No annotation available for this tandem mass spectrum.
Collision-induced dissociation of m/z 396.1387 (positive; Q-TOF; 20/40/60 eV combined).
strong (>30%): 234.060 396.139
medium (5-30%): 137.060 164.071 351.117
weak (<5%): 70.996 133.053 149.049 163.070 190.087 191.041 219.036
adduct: [M+H]+
formula: C21H21N3O3S
smiles: COc1ccc(-c2nc(CN3c4ccccc4CC3C(N)=O)cs2)c(OC)c1
